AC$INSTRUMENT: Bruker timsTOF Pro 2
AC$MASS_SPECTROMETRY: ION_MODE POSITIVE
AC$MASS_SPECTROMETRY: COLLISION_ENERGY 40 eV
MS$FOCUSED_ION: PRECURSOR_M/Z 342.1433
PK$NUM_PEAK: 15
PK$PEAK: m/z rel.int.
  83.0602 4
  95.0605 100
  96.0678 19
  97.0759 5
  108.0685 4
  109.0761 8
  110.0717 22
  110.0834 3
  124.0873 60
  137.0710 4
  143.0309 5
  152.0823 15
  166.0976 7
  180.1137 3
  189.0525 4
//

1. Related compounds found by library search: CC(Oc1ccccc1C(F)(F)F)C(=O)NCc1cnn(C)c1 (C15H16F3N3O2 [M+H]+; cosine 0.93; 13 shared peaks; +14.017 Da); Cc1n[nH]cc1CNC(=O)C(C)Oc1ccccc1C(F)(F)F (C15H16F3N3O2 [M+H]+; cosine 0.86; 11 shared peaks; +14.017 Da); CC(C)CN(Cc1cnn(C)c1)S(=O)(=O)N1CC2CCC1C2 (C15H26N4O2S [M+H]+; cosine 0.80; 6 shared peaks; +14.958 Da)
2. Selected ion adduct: [M+H]+
3. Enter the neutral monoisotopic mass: 341.1351
4. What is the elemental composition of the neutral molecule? C16H18F3N3O2
5. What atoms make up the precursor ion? C16H19F3N3O2+
6. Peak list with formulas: 124.0873 C6H10N3+, 110.0717 C5H8N3+, 95.0605 C5H7N2+
7. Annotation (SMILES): CC(Oc1ccccc1C(F)(F)F)C(=O)N(C)Cc1cnn(C)c1
8. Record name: N-methyl-N-[(1-methyl-1H-pyrazol-4-yl)methyl]-2-[2-(trifluoromethyl)phenoxy]propanamide
